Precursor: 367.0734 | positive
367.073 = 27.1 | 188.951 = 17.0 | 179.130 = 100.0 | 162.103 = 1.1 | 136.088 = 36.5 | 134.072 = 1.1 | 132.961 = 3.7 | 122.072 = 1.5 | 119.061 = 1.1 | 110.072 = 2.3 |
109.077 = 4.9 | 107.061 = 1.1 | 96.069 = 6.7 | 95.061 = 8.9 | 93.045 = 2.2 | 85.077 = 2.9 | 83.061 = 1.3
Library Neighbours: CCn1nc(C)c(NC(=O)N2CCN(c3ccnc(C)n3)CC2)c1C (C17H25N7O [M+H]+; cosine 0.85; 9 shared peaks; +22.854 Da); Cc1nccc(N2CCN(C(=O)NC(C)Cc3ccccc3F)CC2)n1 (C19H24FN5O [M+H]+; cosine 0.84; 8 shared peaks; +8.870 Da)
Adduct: [M+H]+
Neutral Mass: 366.0650
Candidate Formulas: C17H16F2N2OS2 (-3.0 ppm), C16H16Cl2N4O2 (+3.0 ppm), C13H13F3N2O7 (-3.7 ppm), C14H20ClFN2O2S2 (+6.1 ppm), C8H12F5N6O3P (+8.9 ppm); 163 CHNOPSFCl formulas within 10 ppm
Formula: C16H16Cl2N4O2
Smiles: Cc1nccnc1N1CCN(C(=O)c2c(O)cc(Cl)cc2Cl)CC1
Name: 3,5-dichloro-2-[4-(3-methylpyrazin-2-yl)piperazine-1-carbonyl]phenol
Instrument: Bruker timsTOF Pro 2
Collision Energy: 20/40/60 eV combined
Ccs: 177.5
